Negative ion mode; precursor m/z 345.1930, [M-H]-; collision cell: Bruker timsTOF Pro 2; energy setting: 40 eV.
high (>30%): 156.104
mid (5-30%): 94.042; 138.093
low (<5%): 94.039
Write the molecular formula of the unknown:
C18H26N4O3
Identify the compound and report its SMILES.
O=C(O)CCC1CCCCN1C(=O)C1CCN(c2cnccn2)CC1
Which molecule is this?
3-{1-[1-(pyrazin-2-yl)piperidine-4-carbonyl]piperidin-2-yl}propanoic acid
